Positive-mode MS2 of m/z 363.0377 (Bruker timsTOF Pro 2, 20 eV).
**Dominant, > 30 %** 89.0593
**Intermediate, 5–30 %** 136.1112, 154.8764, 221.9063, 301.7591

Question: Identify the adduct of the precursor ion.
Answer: [M+H]+
Question: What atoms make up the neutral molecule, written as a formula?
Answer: C13H19BrN2O3S
Question: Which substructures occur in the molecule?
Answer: methoxy, secondary amine, sulfonamide, benzene ring, piperidine, aryl bromide
Question: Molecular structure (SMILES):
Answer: COc1cc(S(=O)(=O)NCC2CCCNC2)ccc1Br
Question: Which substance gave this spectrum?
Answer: 4-bromo-3-methoxy-N-[(piperidin-3-yl)methyl]benzene-1-sulfonamide
